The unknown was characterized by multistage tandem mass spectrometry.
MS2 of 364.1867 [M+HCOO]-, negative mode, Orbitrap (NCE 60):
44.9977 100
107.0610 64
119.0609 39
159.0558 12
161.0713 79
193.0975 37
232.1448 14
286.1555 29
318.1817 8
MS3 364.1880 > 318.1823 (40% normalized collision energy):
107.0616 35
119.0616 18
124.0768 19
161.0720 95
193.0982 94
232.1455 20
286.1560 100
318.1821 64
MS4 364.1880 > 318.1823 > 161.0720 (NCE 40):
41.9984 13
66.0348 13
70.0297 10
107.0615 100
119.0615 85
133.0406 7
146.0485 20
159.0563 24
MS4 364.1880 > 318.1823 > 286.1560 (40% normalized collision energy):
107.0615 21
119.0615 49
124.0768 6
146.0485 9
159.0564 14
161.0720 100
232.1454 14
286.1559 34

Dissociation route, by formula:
C18H26N3O5- -(CH2O2)-> C17H24N3O3- -(C8H15NO2)-> C9H9N2O-
C18H26N3O5- -(CH2O2)-> C17H24N3O3- -(CH4O)-> C16H20N3O2-
- Assigned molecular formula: C17H25N3O3
- Assigned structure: COC(C)C(=O)Nc1cccc(NC(=O)CCC2CCNC2)c1
